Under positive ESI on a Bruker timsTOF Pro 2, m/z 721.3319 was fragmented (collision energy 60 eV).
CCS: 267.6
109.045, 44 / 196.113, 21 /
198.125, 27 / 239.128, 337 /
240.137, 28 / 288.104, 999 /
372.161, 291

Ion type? [2M+Na]+
Q: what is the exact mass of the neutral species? 349.1712
Candidate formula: C19H27NO3S
Structure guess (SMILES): C(C(=O)NC(C)c1ccc2c(c1)CCCC2)S(=O)C1CCOCC1
